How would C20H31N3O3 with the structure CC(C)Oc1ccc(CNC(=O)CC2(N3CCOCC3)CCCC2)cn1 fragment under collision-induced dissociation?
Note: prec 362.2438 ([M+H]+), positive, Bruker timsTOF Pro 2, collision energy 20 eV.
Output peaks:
108.0452:3 C6H6NO+;
138.0921:3 C8H12NO+;
150.0921:4 C9H12NO+;
154.1234:100 C9H16NO+;
233.1296:7 C13H17N2O2+;
275.1766:13 C16H23N2O2+;
362.2448:70 C20H32N3O3+
CCS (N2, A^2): 197.5
